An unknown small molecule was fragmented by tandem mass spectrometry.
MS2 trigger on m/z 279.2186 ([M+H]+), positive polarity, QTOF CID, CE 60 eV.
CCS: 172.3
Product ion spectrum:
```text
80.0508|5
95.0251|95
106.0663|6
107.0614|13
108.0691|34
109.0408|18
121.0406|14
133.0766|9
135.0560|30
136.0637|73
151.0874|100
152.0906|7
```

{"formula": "C15H26N4O", "smiles": "CN(C)C(CNC(=O)c1c[nH]nc1C(C)(C)C)C1CC1"}
